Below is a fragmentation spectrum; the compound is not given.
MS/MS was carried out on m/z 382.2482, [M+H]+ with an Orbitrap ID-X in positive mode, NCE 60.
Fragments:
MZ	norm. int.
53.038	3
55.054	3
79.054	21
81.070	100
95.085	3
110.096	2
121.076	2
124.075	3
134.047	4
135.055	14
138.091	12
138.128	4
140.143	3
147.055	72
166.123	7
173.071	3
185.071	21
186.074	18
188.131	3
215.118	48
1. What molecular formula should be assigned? C23H31N3O2
2. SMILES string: C1(C)(C2CC2)CCN(C(=O)C(=O)Nc2ccc(N3CC4CCC3C4)cc2)CC1
